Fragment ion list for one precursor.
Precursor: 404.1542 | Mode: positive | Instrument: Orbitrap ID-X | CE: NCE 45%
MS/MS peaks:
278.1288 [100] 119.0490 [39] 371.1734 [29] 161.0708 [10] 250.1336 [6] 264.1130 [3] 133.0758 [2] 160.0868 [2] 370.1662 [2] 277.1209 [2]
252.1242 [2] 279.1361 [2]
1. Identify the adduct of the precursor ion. [M+H]+
2. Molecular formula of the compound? C22H21N5OS
3. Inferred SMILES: Cc1ccc(C(=O)Nc2ccc3c(c2)nc(CSc2nccc(C)n2)n3C)cc1
4. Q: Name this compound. 4-methyl-N-(1-methyl-2-{[(4-methyl-2-pyrimidinyl)sulfanyl]methyl}-1H-benzimidazol-5-yl)benzamide
